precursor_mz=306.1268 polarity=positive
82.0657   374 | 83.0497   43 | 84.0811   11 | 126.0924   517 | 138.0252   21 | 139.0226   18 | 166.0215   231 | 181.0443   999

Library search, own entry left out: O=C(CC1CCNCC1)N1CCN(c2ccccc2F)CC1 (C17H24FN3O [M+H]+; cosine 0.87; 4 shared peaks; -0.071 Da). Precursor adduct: [M+H]+. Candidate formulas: C15H19N3O2S (-0.9 ppm), C9H18F3N3O5 (-1.1 ppm), C10H22F3N3S2 (-3.9 ppm), C17H20ClNO2 (+4.2 ppm), C10H17ClFN7O (+9.2 ppm); 40 CHNOPSFCl formulas within 10 ppm. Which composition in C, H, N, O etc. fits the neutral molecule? C15H19N3O2S. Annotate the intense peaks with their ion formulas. 181.0443 C8H9N2OS+; 166.0215 C7H6N2OS+; 126.0924 C7H12NO+; 83.0497 C5H7O+; 82.0657 C5H8N+. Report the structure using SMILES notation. COc1ccc2nc(NC(=O)CC3CCNCC3)sc2c1. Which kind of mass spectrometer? Bruker timsTOF Pro 2. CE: 40 eV. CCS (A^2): 175.3.
